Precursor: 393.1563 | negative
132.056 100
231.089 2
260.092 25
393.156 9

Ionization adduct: [M-H]-. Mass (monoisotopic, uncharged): 394.1641. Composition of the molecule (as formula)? C21H22N4O4. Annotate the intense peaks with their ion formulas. 260.092 C14H14NO4-. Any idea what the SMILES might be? CCC(C)C(NC(=O)c1ccc2c(c1)OCO2)C(=O)Nc1nc2ccccc2[nH]1. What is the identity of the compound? N-(1H-1,3-BENZODIAZOL-2-YL)-2-[(2H-1,3-BENZODIOXOL-5-YL)FORMAMIDO]-3-METHYLPENTANAMIDE. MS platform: Orbitrap ID-X. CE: NCE 30.
